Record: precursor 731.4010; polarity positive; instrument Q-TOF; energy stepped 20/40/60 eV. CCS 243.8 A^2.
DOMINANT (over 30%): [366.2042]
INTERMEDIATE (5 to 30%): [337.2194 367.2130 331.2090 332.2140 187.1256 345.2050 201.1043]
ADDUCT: [2M+H]+
NEUTRAL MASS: 365.1964
FORMULA: C19H23N7O
FRAGMENTS: 366.2042 C19H24N7O+
SMILES: C(=O)(Cn1nnc2ccccc21)N1CCCC1c1nnc2n1CCCCC2
